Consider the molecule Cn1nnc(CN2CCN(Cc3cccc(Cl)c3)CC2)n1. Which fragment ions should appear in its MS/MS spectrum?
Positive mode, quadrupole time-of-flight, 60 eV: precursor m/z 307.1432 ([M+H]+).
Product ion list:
mz 125.016 intens 100 = C7H6Cl+ / mz 89.040 intens 10 = C7H5+ / mz 99.001 intens 5 / mz 144.081 intens 4 = C10H10N+ / mz 98.084 intens 3 = C5H10N2+ / mz 103.055 intens 3 = C8H7+
